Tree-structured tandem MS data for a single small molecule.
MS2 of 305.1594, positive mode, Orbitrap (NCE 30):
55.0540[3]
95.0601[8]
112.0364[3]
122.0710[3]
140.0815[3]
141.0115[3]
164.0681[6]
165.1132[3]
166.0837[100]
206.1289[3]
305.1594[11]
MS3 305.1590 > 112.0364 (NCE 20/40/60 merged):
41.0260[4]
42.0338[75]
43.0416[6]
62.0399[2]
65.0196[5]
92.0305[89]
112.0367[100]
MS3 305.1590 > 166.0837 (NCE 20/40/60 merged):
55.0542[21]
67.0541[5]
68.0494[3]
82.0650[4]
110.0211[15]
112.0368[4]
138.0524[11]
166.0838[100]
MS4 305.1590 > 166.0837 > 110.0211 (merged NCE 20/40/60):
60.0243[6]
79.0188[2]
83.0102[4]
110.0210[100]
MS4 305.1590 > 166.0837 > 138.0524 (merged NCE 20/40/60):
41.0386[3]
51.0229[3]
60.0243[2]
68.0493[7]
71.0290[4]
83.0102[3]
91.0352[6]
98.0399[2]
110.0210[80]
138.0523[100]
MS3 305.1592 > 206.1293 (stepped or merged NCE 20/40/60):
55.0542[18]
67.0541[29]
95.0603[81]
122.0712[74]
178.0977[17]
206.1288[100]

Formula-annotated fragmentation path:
C13H20F3N4O+ -(C10H15N3O)-> C3H5F3N+
C13H20F3N4O+ -(C6H9N3O)-> C7H11F3N+ -(C4H8)-> C3H3F3N+
C13H20F3N4O+ -(C6H9N3O)-> C7H11F3N+ -(C2H4)-> C5H7F3N+
C13H20F3N4O+ -(C2H4F3N)-> C11H16N3O+
Question: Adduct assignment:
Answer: [M+H]+
Question: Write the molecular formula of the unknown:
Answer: C13H19F3N4O
Question: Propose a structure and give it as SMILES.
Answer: N1(CC(F)(F)F)CCC(NC(=O)C(C)n2cccn2)CC1
